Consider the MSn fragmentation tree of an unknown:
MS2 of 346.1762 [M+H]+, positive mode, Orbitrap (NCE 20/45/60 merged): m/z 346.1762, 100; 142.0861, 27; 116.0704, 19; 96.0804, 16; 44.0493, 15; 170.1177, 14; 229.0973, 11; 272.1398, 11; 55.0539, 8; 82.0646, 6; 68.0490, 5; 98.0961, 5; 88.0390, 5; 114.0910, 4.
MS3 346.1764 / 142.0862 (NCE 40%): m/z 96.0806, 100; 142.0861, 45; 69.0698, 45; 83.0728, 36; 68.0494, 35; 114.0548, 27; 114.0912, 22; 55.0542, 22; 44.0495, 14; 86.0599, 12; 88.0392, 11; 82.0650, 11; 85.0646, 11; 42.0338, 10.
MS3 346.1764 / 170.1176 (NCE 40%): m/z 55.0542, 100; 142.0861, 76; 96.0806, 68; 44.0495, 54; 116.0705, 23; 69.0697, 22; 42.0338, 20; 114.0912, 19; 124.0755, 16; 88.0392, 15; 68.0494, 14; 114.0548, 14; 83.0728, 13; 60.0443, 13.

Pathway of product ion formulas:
C18H24N3O4+, minus C11H12N2O2 gives C7H12NO2+
C18H24N3O4+, minus C9H8N2O2 gives C9H16NO2+
1. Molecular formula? C18H23N3O4
2. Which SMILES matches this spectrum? CCOC(=O)CN1CCC(N2CC(=O)N(c3ccccc3)C2=O)CC1
3. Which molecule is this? ethyl 2-(4-(2,4-dioxo-3-phenylimidazolidin-1-yl)piperidin-1-yl)acetate
